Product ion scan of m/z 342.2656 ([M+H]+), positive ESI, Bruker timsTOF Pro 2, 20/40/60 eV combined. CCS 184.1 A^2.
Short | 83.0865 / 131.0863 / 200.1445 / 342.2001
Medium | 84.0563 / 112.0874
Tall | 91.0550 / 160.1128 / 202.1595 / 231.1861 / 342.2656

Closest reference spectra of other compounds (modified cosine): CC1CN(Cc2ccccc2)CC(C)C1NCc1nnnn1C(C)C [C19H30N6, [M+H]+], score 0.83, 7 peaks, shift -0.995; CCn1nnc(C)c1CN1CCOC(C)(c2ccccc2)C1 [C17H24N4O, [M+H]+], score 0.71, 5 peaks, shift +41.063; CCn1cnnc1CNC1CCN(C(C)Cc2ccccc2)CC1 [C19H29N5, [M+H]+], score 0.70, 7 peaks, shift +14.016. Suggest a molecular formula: C20H31N5. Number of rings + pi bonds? 8. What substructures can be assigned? secondary amine; tertiary amine; benzene ring; piperidine. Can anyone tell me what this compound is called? 1-benzyl-N-[(4-ethyl-5-methyl-4H-1,2,4-triazol-3-yl)methyl]-3,5-dimethylpiperidin-4-amine. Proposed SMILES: CCn1c(C)nnc1CNC1C(C)CN(Cc2ccccc2)CC1C.
